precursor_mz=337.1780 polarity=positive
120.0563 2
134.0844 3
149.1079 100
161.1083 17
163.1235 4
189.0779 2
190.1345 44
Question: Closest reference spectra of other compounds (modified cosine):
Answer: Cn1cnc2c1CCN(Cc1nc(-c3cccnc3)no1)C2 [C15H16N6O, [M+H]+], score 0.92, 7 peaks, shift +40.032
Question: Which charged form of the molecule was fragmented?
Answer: [M+H]+
Question: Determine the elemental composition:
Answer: C18H20N6O
Question: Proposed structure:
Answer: Cn1c(C2CC2)nc2c1CCN(Cc1nc(-c3ccccn3)no1)C2
Question: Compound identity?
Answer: 2-[5-({2-cyclopropyl-1-methyl-1H,4H,5H,6H,7H-imidazo[4,5-c]pyridin-5-yl}methyl)-1,2,4-oxadiazol-3-yl]pyridine
Question: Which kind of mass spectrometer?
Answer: Bruker timsTOF Pro 2
Question: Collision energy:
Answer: 40 eV
Question: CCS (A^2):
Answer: 249.0
